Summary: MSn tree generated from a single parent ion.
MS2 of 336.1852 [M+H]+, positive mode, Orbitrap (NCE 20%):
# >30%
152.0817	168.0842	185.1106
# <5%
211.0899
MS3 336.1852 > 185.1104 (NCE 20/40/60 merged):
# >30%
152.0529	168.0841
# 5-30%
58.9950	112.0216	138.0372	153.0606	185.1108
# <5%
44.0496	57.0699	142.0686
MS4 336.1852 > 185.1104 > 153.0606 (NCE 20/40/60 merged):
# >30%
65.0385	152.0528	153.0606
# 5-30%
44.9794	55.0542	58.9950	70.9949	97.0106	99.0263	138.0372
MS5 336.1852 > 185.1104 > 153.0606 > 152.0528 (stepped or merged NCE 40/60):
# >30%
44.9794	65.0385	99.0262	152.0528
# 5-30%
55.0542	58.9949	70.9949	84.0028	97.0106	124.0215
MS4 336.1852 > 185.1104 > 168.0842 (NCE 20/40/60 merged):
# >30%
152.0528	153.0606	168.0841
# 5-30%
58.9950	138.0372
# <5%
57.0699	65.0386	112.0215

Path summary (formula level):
C16H26N5OS+ -(C7H9N3O)-> C9H17N2S+ -(CH6N)-> C8H11NS+ -(H)-> C8H10NS+
C16H26N5OS+ -(C7H9N3O)-> C9H17N2S+ -(H3N)-> C9H14NS+
Elemental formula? C16H25N5OS
State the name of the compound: 1-[1-(4-tert-butyl-1,3-thiazol-2-yl)ethyl]-3-(3-ethyl-1-methyl-1H-pyrazol-5-yl)urea
Structure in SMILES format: N(C(=O)NC(C)c1nc(C(C)(C)C)cs1)c1cc(CC)nn1C
